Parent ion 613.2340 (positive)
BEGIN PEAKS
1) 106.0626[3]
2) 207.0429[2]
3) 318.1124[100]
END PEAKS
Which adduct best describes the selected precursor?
[2M+Na]+
Deduce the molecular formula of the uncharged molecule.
C15H18FNO4
Q: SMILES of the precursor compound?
COc1ccc(CC(=O)NC2(C(=O)O)CCCC2)cc1F
Instrument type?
Bruker timsTOF Pro 2
CE:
40 eV
CCS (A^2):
234.1
